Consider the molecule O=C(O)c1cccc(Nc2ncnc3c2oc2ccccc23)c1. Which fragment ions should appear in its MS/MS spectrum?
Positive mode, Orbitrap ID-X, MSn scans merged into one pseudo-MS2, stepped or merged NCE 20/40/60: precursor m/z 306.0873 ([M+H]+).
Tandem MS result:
51.023 (4), 65.038 (6), 77.038 (4), 89.038 (6), 92.049 (5), 104.049 (7), 116.049 (5), 132.044 (5), 144.044 (7), 150.046 (2), 205.076 (4), 231.079 (3), 259.074 (3), 260.082 (48), 262.097 (17), 306.087 (100)
